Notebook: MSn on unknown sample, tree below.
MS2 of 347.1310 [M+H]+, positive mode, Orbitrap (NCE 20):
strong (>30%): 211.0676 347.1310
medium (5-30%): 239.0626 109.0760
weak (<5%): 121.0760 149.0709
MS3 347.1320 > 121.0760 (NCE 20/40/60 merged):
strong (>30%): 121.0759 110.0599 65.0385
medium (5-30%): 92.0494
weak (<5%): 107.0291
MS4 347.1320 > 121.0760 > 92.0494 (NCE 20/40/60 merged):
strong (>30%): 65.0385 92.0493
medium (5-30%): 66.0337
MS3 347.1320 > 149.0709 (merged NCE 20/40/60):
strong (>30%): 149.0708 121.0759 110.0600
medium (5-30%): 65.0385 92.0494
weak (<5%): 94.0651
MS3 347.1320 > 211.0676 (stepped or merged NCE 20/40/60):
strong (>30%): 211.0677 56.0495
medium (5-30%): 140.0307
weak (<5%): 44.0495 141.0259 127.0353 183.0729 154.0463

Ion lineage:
C17H17F2N4O2+ -(C10H8F2N2O2)-> C7H9N2+ -(CH3N)-> C6H6N+
C17H17F2N4O2+ -(C9H8F2N2O)-> C8H9N2O+
C17H17F2N4O2+ -(C7H8N2O)-> C10H9F2N2O+
Formula	C17H16F2N4O2
Smiles	Cc1ccnc(NC(=O)CN2CCN(c3ccc(F)c(F)c3)C2=O)c1
